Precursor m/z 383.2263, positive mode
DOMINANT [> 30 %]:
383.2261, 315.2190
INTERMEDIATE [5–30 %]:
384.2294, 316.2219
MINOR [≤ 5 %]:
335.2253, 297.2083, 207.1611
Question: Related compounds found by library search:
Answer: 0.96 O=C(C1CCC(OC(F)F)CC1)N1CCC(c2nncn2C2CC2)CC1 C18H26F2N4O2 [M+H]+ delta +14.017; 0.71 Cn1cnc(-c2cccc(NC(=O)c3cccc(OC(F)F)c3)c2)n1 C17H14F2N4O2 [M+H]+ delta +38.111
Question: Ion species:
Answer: [M+H]+
Question: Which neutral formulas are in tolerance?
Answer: C19H28F2N4O2 (+2.6 ppm), C21H35ClN2S (-5.0 ppm), C21H31FO5 (+9.1 ppm); 53 CHNOPSFCl formulas within 10 ppm
Question: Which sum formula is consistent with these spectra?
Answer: C19H28F2N4O2
Question: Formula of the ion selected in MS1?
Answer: C19H29F2N4O2+
Question: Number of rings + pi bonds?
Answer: 7
Question: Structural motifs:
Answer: amide, piperidine
Question: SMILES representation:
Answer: C1CC(C(=O)N2CCC(c3nnc4n3CCCC4)CC2)CCC1OC(F)F
Question: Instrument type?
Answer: Bruker timsTOF Pro 2
Question: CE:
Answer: 20 eV
Question: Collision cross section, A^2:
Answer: 194.9
